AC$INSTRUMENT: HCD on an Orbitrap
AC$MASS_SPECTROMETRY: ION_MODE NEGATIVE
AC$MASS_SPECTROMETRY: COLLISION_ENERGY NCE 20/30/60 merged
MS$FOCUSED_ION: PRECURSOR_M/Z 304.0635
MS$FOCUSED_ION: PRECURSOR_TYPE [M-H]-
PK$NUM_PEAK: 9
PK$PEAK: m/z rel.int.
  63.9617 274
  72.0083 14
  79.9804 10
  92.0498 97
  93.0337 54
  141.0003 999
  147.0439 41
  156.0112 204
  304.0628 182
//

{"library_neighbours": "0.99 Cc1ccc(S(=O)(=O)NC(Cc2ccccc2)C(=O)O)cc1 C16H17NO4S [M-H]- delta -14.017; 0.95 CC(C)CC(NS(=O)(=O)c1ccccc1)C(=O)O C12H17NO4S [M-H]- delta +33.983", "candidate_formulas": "C16H16FNS2 (-0.1 ppm), C12H13F2NO6 (-1.0 ppm), C13H14F3NO2S (+3.4 ppm), C11H17ClN3O3P (+3.8 ppm), C15H15NO4S (-4.6 ppm); 27 CHNOPSFCl formulas within 5 ppm", "formula": "C15H15NO4S", "groups": "carboxylic acid; sulfonamide; benzene ring", "name": "(S)-3-phenyl-2-(phenylsulfonamido)propanoic acid", "smiles": "C(c1ccccc1)C(NS(=O)(=O)c1ccccc1)C(=O)O"}
